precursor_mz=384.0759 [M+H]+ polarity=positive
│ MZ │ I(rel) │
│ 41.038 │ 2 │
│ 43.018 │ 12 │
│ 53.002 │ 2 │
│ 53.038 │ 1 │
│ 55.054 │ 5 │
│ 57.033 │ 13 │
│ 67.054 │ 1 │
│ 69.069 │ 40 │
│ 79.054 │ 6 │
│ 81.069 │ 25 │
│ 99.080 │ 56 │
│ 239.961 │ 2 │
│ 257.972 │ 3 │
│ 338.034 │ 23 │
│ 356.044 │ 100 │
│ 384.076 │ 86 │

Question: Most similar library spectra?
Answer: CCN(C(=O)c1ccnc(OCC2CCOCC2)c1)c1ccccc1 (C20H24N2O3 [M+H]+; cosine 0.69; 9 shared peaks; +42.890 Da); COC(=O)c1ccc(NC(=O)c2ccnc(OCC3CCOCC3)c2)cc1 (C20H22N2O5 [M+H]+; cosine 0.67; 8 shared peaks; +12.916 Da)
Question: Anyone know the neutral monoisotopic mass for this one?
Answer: 383.0691
Question: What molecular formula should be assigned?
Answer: C18H19Cl2NO4
Question: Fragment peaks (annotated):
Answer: 356.044 C16H16Cl2NO4+, 338.034 C16H14Cl2NO3+, 99.080 C6H11O+, 81.069 C6H9+, 69.069 C5H9+
Question: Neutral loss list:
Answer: C2H4 (ethylene) to 356.044, C2H6O (ethanol) to 338.034
Question: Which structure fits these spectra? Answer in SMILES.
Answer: C1(Cn2cc(C(=O)OCC)c(=O)c3c(Cl)cc(Cl)cc32)CCOCC1
Question: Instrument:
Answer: Orbitrap ID-X
Question: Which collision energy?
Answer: merged NCE 20/30/60
